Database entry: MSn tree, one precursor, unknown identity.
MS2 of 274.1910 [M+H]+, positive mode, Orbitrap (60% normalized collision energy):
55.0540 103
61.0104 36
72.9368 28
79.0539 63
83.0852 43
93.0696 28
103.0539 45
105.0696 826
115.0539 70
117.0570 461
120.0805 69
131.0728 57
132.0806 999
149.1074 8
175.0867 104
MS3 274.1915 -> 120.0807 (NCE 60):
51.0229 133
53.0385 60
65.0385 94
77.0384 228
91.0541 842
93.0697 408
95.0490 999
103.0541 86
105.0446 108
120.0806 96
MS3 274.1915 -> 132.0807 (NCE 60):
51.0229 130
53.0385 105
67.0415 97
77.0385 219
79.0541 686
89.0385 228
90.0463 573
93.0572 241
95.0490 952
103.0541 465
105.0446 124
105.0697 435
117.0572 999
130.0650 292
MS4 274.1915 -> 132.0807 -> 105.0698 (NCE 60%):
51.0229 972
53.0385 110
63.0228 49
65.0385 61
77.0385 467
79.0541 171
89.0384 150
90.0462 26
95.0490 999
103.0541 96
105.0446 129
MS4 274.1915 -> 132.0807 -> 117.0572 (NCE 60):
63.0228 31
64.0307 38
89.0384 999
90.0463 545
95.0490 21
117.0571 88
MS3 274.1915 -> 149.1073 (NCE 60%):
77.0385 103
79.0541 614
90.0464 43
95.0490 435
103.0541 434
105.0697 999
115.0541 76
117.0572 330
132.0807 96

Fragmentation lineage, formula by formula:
C16H24N3O+ -(C8H14N2O)-> C8H10N+
C16H24N3O+ -(C7H14N2O)-> C9H10N+ -(CHN)-> C8H9+
C16H24N3O+ -(C7H14N2O)-> C9H10N+ -(CH3)-> C8H7N+
C16H24N3O+ -(C7H11NO)-> C9H13N2+
1. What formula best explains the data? C16H23N3O
2. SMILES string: O=C(NCc1ccc2c(c1)CNC2)NC1CCCCC1
